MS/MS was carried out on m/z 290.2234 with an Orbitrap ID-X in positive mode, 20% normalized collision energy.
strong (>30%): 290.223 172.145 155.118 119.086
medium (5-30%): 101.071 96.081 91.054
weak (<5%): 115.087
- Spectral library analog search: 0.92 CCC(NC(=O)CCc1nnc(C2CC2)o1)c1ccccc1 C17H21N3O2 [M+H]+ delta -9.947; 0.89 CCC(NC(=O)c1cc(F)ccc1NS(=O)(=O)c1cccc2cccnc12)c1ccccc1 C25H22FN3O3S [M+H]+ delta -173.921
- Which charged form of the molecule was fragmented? [M+H]+
- Formula: C17H27N3O
- Exercise: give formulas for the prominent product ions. 172.145 C8H18N3O+, 155.118 C8H15N2O+, 119.086 C9H11+, 115.087 C5H11N2O+, 101.071 C4H9N2O+, 96.081 C6H10N+, 91.054 C7H7+
- Any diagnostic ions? 91.054 = benzyl/tropylium
- Which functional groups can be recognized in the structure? amide, secondary amine, tertiary amine, benzene ring, piperidine
- What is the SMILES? CCC(NC1CCN(CC(=O)NC)CC1)c1ccccc1
